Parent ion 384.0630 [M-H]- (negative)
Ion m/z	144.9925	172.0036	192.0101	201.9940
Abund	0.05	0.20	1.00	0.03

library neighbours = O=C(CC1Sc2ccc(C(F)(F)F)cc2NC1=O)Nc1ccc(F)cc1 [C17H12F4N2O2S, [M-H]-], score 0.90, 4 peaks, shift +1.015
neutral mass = 385.0708
formula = C16H14F3N3O3S
smiles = Cc1cc(CNC(=O)CC2Sc3ccc(C(F)(F)F)cc3NC2=O)on1
instrument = Bruker timsTOF Pro 2
collision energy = stepped 20/40/60 eV
ccs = 251.2
